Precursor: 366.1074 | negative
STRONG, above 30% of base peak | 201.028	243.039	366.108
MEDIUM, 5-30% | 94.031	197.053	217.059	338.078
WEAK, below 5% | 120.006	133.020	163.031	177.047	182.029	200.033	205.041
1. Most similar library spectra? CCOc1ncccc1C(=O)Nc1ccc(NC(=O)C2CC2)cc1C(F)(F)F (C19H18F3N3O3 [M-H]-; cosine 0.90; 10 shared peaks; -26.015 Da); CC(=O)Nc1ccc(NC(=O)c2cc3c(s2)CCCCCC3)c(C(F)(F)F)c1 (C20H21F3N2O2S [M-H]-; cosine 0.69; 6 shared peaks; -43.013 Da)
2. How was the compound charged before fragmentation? [M-H]-
3. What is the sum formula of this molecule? C17H16F3N3O3
4. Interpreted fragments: 338.078 C15H11F3N3O3-; 243.039 C10H6F3N2O2-; 201.028 C8H4F3N2O-
5. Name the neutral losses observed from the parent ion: C2H4 (ethylene) to 338.078
6. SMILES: O=C(Nc1ccc(NC(C)=O)cc1C(F)(F)F)c1cccnc1OCC
7. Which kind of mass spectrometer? Bruker timsTOF Pro 2
8. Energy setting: stepped 20/40/60 eV
9. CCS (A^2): 185.3
